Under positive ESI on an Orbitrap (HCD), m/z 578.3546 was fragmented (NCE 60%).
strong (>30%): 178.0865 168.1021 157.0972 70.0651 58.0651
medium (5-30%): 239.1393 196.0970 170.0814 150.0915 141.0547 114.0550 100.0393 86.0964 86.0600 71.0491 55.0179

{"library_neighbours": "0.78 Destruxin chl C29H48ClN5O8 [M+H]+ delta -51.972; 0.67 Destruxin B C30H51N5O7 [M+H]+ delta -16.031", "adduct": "[M+H]+", "neutral_mass": "577.3475", "formula": "C29H47N5O7", "name": "Destruxin A", "smiles": "C=CCC1OC(=O)CCNC(=O)C(C)N(C)C(=O)C(C(C)C)N(C)C(=O)C(C(C)CC)NC(=O)C2CCCN2C1=O", "main_genus": "Metarhizium"}
